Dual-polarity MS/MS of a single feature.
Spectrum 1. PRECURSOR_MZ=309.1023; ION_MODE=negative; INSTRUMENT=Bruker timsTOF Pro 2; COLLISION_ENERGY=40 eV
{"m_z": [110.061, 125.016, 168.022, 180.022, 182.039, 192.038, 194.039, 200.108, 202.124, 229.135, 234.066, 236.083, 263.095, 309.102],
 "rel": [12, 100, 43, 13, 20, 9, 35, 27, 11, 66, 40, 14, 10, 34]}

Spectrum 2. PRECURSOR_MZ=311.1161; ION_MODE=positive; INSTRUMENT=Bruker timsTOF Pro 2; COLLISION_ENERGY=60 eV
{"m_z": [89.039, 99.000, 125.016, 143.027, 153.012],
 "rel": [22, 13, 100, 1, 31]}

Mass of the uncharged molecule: 310.1096 from 309.1023 as [M-H]-; 310.1088 from 311.1161 as [M+H]+.
State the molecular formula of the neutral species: C15H19ClN2O3. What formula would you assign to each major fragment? from the [M-H]- precursor, 234.066 C13H13ClNO-, 229.135 C14H17N2O-, 200.108 C13H14NO-, 168.022 C8H7ClNO-, 125.016 C7H6Cl-. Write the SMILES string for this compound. Cc1cc(C(=O)N2CCC(C)(NCC(=O)O)C2)ccc1Cl.
